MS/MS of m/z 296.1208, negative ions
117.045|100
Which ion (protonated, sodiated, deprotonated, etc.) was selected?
[M-H]-
Which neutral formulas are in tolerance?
C17H16FN3O (+1.1 ppm), C7H14F3N9O (+2.5 ppm), C15H21FNO2P (-4.4 ppm); 12 CHNOPSFCl formulas within 5 ppm
Assigned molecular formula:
C17H16FN3O
What's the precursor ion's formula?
C17H15FN3O-
Assigned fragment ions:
117.045 C7H5N2-
Enter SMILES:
CC(Cn1ncc2ccccc21)C(=O)Nc1ccc(F)cc1
Instrument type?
Orbitrap ID-X
Which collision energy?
60% (normalized)
